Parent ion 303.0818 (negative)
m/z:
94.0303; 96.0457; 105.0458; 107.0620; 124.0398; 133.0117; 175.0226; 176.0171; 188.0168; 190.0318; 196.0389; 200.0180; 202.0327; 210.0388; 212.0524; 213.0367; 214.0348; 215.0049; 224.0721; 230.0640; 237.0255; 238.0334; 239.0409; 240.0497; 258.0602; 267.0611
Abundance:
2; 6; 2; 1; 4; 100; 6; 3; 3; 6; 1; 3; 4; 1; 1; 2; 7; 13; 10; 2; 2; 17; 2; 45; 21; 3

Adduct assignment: [M-H]-
Formulas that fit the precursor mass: C8H22ClN4O2PS (+0.4 ppm), C15H16N2O3S (+3.0 ppm), C10H22FO5PS (-6.2 ppm); 60 CHNOPSFCl formulas within 10 ppm
Neutral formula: C15H16N2O3S
Structure, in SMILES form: NC(=O)C1(O)CCCN(C(=O)c2cccc3ccsc23)C1
Instrument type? Bruker timsTOF Pro 2
Energy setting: 40 eV
